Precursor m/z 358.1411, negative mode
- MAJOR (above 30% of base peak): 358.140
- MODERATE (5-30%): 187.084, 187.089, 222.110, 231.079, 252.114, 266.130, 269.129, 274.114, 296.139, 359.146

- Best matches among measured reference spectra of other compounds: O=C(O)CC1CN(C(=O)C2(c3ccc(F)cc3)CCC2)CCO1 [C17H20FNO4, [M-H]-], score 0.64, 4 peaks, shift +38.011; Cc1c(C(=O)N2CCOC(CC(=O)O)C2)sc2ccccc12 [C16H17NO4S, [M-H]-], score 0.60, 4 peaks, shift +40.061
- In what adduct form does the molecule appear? [M-H]-
- Molecule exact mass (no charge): 359.1481
- Proposed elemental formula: C18H21N3O5
- SMILES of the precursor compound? CC(C)c1noc(-c2ccccc2C(=O)N2CCOC(CC(=O)O)C2)n1
- Which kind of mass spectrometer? Bruker timsTOF Pro 2
- Energy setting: 20 eV
- CCS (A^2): 196.0
